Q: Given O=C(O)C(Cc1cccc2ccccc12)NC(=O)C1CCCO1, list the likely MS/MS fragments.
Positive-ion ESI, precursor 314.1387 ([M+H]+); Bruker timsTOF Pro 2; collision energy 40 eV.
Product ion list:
MAJOR: 71.049 153.070
MODERATE: 129.071 157.066 170.097 181.065
MINOR: 143.085 152.061
